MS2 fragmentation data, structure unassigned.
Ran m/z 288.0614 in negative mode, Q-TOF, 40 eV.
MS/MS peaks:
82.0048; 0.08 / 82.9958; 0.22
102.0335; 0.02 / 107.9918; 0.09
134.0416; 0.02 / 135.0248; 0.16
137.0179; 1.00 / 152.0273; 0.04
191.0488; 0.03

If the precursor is [M-H]-, then M = 288.0614 + 1.0073 = 289.0687 Da.
Of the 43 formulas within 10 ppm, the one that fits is C14H12FN3OS (+0.6 ppm, RDBE 10).
Explained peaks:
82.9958 C4H3S-, loss of C10H8FN3O
82.0048 C2N3O-, loss of C12H11FS
Putative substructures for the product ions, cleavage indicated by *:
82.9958 *c1ccsc1
82.0048 *Nc1nnc(*)o1
Note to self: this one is Fc1ccc(Cc2nnc(NCc3ccsc3)o2)cc1, C14H12FN3OS.
